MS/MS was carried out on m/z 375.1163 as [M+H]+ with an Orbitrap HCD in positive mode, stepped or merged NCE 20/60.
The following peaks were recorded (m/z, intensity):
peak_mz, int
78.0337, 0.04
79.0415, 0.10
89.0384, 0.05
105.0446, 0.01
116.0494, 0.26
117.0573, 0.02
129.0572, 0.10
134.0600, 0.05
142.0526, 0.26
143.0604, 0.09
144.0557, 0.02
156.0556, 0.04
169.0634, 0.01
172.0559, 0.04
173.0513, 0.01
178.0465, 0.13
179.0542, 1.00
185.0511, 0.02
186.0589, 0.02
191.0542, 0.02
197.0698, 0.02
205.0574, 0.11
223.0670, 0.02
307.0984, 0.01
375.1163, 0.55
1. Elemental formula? C20H12F2N6
2. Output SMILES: FC(F)(c1ccc2ncccc2c1)c1nnc2ccc(-c3ccncc3)nn12
